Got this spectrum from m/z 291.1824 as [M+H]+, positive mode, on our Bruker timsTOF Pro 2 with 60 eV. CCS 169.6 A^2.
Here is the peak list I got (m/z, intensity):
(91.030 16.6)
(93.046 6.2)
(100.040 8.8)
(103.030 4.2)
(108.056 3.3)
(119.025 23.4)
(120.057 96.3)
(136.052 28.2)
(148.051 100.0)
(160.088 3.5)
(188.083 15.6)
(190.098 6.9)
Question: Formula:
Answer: C15H22N4O2
Question: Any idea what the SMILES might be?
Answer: COC1CCN(C(=O)Nc2cccnc2N2CCCC2)C1
